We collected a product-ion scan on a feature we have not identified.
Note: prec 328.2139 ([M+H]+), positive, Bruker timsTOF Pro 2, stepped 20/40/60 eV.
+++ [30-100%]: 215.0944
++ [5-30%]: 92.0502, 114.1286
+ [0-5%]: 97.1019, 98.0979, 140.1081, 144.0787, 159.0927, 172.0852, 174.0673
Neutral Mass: 327.2059
Precursor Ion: C18H26N5O+
Fragments: 215.0944 C11H11N4O+, 140.1081 C8H14NO+, 114.1286 C7H16N+, 98.0979 C6H12N+, 97.1019 C7H13+, 92.0502 C6H6N+
Formula: C18H25N5O
Rdbe: 9
Groups: urea, pyridine, pyrrolidine, pyrazole
Smiles: CC1CN(C(=O)Nc2cc(C)nn2-c2cc(C)ccn2)C(C)(C)C1
Name: 2,2,4-trimethyl-N-[3-methyl-1-(4-methylpyridin-2-yl)-1H-pyrazol-5-yl]pyrrolidine-1-carboxamide
